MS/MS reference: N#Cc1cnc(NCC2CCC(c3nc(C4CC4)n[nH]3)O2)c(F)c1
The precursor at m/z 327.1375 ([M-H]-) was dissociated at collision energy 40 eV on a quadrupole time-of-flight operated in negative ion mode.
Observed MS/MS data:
```text
• 116.0256,5
• 134.0721,5
• 136.0319,41
• 141.0460,5
• 148.0882,100
• 158.0363,19
• 235.0740,6
• 236.0814,6
```
